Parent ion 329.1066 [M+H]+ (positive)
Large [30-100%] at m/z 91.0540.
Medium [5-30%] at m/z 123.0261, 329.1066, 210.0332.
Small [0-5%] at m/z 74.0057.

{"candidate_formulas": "C16H16N4O2S (-0.2 ppm), C13H20ClF3N2S (+1.7 ppm), C7H16F4N4O6 (-3.9 ppm), C13H23ClFO4P (-4.0 ppm), C10H18ClF5N2O2 (+5.0 ppm); 34 CHNOPSFCl formulas within 5 ppm", "formula": "C16H16N4O2S", "precursor_ion": "C16H17N4O2S+", "diagnostic_ions": "91.0540 = benzyl/tropylium", "smiles": "c1cccc(CN2C(=O)C3CN(c4nc(C)ns4)CC3C2=O)c1", "instrument": "Orbitrap ID-X", "collision_energy": "NCE 45%"}
